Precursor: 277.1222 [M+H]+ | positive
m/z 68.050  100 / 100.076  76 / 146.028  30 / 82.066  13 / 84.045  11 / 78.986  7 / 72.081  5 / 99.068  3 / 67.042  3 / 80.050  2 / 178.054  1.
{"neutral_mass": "276.1144", "candidate_formulas": "C11H20N2O4S (+2.0 ppm), C14H17ClN4 (+2.7 ppm), C14H19F3S (-3.7 ppm), C12H21FN2S2 (+6.9 ppm); 27 CHNOPSFCl formulas within 10 ppm", "formula": "C11H20N2O4S", "fragments": "146.028 C5H8NO2S+, 100.076 C5H10NO+, 84.045 C4H6NO+, 82.066 C5H8N+, 68.050 C4H6N+", "smiles": "COC1CC(C(=O)N2CCCC2)N(S(C)(=O)=O)C1", "instrument": "Bruker timsTOF Pro 2", "collision_energy": "60 eV", "ccs": "156.1"}
